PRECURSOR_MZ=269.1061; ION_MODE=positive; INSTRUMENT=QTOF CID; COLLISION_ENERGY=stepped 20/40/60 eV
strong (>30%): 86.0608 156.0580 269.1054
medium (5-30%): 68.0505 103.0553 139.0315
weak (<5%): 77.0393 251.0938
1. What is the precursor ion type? [M+H]+
2. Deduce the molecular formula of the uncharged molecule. C13H17ClN2O2
3. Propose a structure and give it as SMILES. O=C(NCCc1ccccc1Cl)C1CC(O)CN1
